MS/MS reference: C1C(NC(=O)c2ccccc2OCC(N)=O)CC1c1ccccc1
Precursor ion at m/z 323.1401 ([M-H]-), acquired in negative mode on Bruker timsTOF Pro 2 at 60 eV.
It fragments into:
MZ;I(rel)
92.0513;999
93.0352;370
116.0511;100
117.0461;100
143.0616;132
145.0410;654
159.0564;53
162.0566;132
Ion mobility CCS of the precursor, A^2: 183.4
